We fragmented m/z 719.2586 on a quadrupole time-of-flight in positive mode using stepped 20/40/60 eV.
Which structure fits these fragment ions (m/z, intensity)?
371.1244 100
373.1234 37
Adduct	[2M+Na]+
Formula	C17H21ClN4O2
Fragments	371.1244 C17H21ClN4NaO2+
Rdbe	9
